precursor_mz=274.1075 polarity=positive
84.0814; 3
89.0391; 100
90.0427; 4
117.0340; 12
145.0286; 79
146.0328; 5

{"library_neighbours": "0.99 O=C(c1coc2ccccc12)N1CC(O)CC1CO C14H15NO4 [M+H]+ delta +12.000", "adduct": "[M+H]+", "formula": "C15H15NO4", "fragments": "145.0286 C9H5O2+, 117.0340 C8H5O+, 89.0391 C7H5+", "diagnostic_ions": "84.0814 = tetrahydropyridinium (piperidine type)", "rdbe": "9", "smiles": "c1ccc2occ(C(=O)N3CCCCC3C(=O)O)c2c1", "instrument": "Bruker timsTOF Pro 2", "collision_energy": "60 eV", "ccs": "158.2"}
